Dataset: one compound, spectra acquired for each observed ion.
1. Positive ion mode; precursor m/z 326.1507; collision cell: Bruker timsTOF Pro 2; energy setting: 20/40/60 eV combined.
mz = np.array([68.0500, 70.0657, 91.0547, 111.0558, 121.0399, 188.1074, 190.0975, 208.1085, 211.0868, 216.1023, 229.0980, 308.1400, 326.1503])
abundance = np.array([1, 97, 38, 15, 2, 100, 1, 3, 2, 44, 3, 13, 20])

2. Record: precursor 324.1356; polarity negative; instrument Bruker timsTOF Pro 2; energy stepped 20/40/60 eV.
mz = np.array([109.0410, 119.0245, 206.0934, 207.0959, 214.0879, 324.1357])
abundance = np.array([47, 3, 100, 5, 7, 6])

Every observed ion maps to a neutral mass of 325.1434 from 326.1507 as [M+H]+; 325.1429 from 324.1356 as [M-H]-.
Question: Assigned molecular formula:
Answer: C18H19N3O3
Question: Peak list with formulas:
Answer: from the [M-H]- precursor, 214.0879 C13H12NO2-, 206.0934 C10H12N3O2-, 119.0245 C6H3N2O-, 109.0410 C5H5N2O-
Question: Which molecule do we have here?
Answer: N-(3-hydroxypyridin-2-yl)-1-(2-phenylacetyl)pyrrolidine-2-carboxamide
Question: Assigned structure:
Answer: c1cnc(NC(=O)C2CCCN2C(=O)Cc2ccccc2)c(O)c1
